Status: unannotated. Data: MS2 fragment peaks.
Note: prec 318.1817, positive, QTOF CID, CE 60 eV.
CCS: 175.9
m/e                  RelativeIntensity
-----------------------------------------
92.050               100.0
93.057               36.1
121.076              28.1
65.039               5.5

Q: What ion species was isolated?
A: [M+H]+
Q: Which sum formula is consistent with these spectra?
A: C17H23N3O3
Q: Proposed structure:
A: CCC1CN(C(=O)C2CC(=O)N(Cc3ccccn3)C2)CCO1
Q: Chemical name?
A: 4-(2-ethylmorpholine-4-carbonyl)-1-[(pyridin-2-yl)methyl]pyrrolidin-2-one
